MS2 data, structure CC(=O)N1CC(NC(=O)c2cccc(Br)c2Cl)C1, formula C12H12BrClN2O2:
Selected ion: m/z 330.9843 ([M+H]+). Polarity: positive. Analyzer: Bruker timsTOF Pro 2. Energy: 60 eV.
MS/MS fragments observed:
**INTENSE [above 30% of base peak]** 188.9103
**MODERATE [5-30%]** 109.9925, 216.9043, 217.9162
Ion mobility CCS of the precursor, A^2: 159.4
